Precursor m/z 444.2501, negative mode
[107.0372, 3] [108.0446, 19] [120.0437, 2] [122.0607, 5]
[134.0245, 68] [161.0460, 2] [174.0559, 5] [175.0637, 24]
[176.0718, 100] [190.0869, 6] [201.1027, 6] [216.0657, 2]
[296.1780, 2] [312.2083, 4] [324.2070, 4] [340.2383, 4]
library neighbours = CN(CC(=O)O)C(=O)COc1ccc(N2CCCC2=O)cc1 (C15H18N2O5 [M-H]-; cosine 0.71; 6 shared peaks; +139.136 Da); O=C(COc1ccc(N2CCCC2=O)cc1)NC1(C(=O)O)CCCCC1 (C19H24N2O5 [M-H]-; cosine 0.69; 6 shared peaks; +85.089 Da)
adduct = [M+HCOO]-
formula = C23H33N3O3
name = N-[3-({[1-(1-cyclobutylpiperidin-3-yl)ethyl]carbamoyl}methoxy)phenyl]cyclopropanecarboxamide
smiles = CC(NC(=O)COc1cccc(NC(=O)C2CC2)c1)C1CCCN(C2CCC2)C1
instrument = Bruker timsTOF Pro 2
collision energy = 60 eV
ccs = 202.4
